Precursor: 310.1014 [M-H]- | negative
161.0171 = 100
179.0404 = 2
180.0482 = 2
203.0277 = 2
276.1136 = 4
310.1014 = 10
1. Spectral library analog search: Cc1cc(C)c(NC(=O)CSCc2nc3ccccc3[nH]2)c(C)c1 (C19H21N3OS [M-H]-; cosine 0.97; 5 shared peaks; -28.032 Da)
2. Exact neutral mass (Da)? 311.1092
3. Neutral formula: C17H17N3OS
4. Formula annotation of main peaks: 161.0171 C8H5N2S-
5. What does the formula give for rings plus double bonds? 11
6. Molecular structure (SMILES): Cc1ccc(NC(=O)CSCc2nc3ccccc3[nH]2)cc1
7. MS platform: Orbitrap ID-X
8. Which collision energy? NCE 20
